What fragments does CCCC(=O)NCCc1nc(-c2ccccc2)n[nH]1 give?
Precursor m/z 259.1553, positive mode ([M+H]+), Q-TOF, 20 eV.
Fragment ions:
> 30 %: 172.0879 [C10H10N3+]; 189.1143 [C10H13N4+]; 259.1560 [C14H19N4O+]
5–30 %: 241.1453 [C14H17N4+]
CCS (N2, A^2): 161.1
